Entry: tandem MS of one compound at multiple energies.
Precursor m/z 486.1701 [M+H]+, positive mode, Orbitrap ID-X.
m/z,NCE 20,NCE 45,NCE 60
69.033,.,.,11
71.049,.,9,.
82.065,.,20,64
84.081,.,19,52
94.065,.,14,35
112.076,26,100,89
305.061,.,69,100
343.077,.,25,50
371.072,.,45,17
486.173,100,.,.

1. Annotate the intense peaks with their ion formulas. 112.076 C6H10NO+; 94.065 C6H8N+; 84.081 C5H10N+; 82.065 C5H8N+; 69.033 C4H5O+
2. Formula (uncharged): C24H25ClFN5O3
3. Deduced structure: CN(C)CC=CC(=O)Nc1cc2c(Nc3ccc(F)c(Cl)c3)ncnc2cc1OC1CCOC1
4. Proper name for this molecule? Afatinib
